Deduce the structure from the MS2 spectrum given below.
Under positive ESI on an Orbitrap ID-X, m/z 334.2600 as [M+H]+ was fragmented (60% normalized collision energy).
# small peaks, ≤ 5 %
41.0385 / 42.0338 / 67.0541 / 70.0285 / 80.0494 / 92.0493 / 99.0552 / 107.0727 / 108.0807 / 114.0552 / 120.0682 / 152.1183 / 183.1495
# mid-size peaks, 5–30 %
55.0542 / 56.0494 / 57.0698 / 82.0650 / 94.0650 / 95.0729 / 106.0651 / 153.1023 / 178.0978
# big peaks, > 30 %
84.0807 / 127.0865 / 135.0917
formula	C18H31N5O
smiles	CN(C)c1cccc(CNC(=O)NC2CCN(C(C)(C)C)CC2)n1
